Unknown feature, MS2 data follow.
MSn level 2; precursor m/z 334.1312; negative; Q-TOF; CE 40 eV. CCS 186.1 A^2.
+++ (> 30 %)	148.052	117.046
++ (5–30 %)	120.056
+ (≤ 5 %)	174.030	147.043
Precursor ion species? [M-H]-
Candidate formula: C18H17N5O2
Structural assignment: CC(C)n1nc(-c2ccco2)cc1NC(=O)c1cnn2ccccc12
Molecule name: N-[3-(furan-2-yl)-1-(propan-2-yl)-1H-pyrazol-5-yl]pyrazolo[1,5-a]pyridine-3-carboxamide
